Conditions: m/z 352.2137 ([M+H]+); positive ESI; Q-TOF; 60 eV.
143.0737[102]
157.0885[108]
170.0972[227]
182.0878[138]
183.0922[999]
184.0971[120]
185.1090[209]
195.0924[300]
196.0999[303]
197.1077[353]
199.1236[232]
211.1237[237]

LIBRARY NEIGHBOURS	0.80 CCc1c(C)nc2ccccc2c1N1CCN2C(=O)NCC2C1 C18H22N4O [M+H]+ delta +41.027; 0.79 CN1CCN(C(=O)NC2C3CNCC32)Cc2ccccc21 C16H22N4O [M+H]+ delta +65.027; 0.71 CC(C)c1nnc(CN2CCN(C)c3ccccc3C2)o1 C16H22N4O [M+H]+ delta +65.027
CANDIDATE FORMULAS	C20H25N5O (+1.5 ppm), C16H33NO5S (-4.3 ppm), C15H25F4N5 (+5.2 ppm), C16H31ClFN3O2 (-7.0 ppm); 24 CHNOPSFCl formulas within 10 ppm
FORMULA	C20H25N5O
FRAGMENTS	211.1237 C14H15N2+; 197.1077 C13H13N2+; 196.0999 C13H12N2+; 195.0924 C13H11N2+; 183.0922 C12H11N2+
RDBE	11
SMILES	CCc1c(C)nc2ccccc2c1N1CC(OC)C(c2cn(C)nn2)C1
